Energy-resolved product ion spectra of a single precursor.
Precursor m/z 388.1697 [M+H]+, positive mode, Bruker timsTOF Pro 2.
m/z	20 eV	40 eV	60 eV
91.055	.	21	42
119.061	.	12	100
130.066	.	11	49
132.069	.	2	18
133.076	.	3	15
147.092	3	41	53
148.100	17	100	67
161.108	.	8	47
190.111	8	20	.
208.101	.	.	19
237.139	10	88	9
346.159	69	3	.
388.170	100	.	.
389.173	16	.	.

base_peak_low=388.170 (C20H26N3O3S+); base_peak_high=119.061 (C7H7N2+)
FRAGMENTS: 346.159 C18H24N3O2S+; 237.139 C16H17N2+; 190.111 C11H14N2O+; 161.108 C10H13N2+; 148.100 C9H12N2+; 147.092 C9H11N2+; 133.076 C8H9N2+; 132.069 C8H8N2+
FORMULA: C20H25N3O3S
SMILES: CC(=O)N1CCCN(Cc2cccc(S(=O)(=O)N(C)C)c2)c2ccccc21
